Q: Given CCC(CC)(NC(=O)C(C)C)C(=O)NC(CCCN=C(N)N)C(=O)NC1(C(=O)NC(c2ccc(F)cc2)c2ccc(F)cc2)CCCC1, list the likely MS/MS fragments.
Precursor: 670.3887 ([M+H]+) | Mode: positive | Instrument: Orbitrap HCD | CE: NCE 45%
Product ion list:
203.0668; 100 C13H9F2+
86.0961; 54 C5H12N+
156.1381; 29 C9H18NO+
184.1332; 21 C10H18NO2+
84.0805; 20 C5H10N+
70.0648; 20 C4H8N+
112.0866; 15 C5H10N3+
253.1661; 7 C12H21N4O2+
115.0863; 6
157.1081; 4 C6H13N4O+
340.2352; 3
223.1557; 3 C11H19N4O+
